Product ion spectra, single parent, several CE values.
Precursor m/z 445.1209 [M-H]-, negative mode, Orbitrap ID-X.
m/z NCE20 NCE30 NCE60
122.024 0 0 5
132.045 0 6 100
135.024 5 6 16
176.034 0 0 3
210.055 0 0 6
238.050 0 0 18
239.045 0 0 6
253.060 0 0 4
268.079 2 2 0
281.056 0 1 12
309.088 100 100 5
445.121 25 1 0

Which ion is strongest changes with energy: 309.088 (C17H13N2O4-) at the low end, 132.045 (C8H6NO-) at the high end.
Q: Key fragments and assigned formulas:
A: 309.088 C17H13N2O4-, 281.056 C15H9N2O4-, 238.050 C14H8NO3-, 132.045 C8H6NO-
Q: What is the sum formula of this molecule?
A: C25H19FN2O5
Q: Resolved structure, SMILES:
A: O=C(Cc1ccc(F)cc1)Nc1c(C(=O)Nc2ccc3c(c2)OCCO3)oc2ccccc12
